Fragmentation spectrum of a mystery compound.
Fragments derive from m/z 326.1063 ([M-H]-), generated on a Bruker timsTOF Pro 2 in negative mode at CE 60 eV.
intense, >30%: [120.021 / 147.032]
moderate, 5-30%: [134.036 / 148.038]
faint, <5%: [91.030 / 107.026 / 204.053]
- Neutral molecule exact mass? 327.1132
- Determine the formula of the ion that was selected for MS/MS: C16H13FN5O2-
- For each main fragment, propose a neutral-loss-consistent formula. 147.032 C6H3N4O-, 134.036 C6H4N3O-, 120.021 C5H2N3O-
- Anyone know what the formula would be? C16H14FN5O2
- double_bond_equivalents: 12
- Present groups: amide, benzene ring, pyrazole, pyrimidine, aryl fluoride
- Proposed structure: [nH]1cnc2c(C(=O)N3CC(c4ccccc4F)C3)nn(C)c2c1=O
